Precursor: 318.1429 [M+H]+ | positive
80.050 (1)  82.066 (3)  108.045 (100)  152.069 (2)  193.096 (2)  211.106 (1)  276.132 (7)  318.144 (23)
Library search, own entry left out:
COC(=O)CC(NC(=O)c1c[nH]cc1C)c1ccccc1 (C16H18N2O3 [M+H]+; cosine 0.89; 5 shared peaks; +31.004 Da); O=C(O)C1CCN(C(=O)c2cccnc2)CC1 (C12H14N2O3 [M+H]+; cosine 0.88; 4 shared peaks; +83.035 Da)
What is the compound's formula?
C14H18F3N3O2
Interpreted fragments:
276.132 C12H17F3N3O+; 108.045 C6H6NO+
Moieties:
amide, piperidine, trifluoromethyl
Proposed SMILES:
CC(=O)N1CC(NC(=O)c2[nH]ccc2C)CCC1C(F)(F)F
Instrument:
Bruker timsTOF Pro 2
Which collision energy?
20 eV
Collision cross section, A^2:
165.0
